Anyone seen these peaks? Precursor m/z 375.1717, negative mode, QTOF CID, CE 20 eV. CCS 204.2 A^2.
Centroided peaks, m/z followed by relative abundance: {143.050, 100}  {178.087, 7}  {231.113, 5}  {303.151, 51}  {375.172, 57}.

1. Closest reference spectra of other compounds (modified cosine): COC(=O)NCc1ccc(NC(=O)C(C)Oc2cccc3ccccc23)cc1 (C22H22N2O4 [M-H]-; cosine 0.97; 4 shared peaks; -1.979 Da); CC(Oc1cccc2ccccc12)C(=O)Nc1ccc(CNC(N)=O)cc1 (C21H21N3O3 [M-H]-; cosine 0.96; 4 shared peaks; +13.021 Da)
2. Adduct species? [M-H]-
3. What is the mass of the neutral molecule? 376.1787
4. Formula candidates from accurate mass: C23H24N2O3 (+0.8 ppm), C13H25FN8O2S (-4.1 ppm), C18H22F2N6O (-8.9 ppm); 79 CHNOPSFCl formulas within 10 ppm
5. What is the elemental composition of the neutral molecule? C23H24N2O3
6. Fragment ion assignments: 303.151 C20H19N2O-, 231.113 C13H15N2O2-, 178.087 C10H12NO2-, 143.050 C10H7O-
7. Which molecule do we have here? N-{4-[(dimethylcarbamoyl)methyl]phenyl}-2-(naphthalen-1-yloxy)propanamide
8. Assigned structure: CC(Oc1cccc2ccccc12)C(=O)Nc1ccc(CC(=O)N(C)C)cc1
